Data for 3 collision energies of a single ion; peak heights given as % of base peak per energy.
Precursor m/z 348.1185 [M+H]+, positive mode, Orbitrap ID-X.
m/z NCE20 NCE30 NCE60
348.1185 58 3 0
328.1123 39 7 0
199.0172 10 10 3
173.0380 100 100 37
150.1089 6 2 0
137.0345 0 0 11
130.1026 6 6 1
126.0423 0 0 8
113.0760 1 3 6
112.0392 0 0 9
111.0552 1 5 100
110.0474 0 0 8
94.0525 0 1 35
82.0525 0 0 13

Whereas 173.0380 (C6H9N2O2S+) is the most intense fragment under gentle conditions, 111.0552 (C5H7N2O+) prevails under harsh ones.
- Main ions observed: 328.1123 C14H19FN3O3S+; 199.0172 C7H7N2O3S+; 173.0380 C6H9N2O2S+; 111.0552 C5H7N2O+; 94.0525 C5H6N2+; 82.0525 C4H6N2+
- So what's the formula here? C14H19F2N3O3S
- Structure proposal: N(CCC1CCC(F)(F)C1)C(=O)Nc1cc(S(C)(=O)=O)ccn1
